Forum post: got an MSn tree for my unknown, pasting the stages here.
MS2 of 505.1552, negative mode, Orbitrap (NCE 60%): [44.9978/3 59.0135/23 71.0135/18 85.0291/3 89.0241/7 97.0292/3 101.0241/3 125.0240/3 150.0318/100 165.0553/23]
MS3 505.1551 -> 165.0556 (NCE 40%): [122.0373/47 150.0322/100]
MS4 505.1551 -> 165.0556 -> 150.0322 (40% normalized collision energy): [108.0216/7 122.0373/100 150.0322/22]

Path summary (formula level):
C21H29O14- -(C12H20O11)-> C9H9O3- -(CH3)-> C8H6O3-
What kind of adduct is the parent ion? [M+HCOO]-. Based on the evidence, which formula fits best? C20H28O12. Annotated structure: COc1cc(C(C)=O)ccc1OC1OC(COC2OCC(O)C(O)C2O)C(O)C(O)C1O. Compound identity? Neolloydosin.
